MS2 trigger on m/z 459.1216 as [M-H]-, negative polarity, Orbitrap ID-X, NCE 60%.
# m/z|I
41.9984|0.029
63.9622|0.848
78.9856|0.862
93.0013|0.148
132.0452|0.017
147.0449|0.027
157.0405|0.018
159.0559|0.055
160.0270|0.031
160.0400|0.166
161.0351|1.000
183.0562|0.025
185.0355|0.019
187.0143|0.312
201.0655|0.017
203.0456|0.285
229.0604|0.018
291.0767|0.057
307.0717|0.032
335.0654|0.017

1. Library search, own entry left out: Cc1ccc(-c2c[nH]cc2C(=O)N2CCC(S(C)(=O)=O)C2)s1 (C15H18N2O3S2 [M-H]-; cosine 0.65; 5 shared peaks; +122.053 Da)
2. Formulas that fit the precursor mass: C17H31Cl2N2O6P (-1.7 ppm), C16H23ClFN8O3P (-3.2 ppm), C22H24N2O7S (-3.4 ppm); 174 CHNOPSFCl formulas within 5 ppm
3. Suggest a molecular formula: C22H24N2O7S
4. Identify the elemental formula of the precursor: C22H23N2O7S-
5. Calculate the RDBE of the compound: 12
6. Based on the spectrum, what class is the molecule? Organoheterocyclic compounds > Isoindoles and derivatives > Isoindolines
7. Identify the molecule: Apremilast
8. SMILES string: CCOc1cc(C(CS(C)(=O)=O)N2C(=O)c3cccc(NC(C)=O)c3C2=O)ccc1OC
